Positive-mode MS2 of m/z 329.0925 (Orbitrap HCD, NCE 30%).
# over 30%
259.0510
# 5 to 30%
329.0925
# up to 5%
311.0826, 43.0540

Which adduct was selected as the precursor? [M+H]+. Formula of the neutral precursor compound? C15H15F3N2OS. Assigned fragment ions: 259.0510 C11H10F3N2S+. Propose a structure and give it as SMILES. CC(C)C(=O)Nc1ncc(Cc2cccc(C(F)(F)F)c2)s1.
